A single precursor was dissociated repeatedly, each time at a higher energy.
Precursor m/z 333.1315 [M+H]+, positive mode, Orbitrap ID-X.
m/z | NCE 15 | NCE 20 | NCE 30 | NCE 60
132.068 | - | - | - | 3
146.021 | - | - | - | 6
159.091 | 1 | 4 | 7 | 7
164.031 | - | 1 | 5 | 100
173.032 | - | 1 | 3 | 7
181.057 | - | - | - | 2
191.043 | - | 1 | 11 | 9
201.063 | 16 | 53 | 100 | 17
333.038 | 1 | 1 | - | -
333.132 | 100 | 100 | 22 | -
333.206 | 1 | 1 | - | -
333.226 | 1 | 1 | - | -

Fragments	201.063 C9H8F3N2+
Formula	C17H15F3N4
Smiles	Cc1nc2ccccc2n1C1CN(c2cc(C(F)(F)F)ccn2)C1
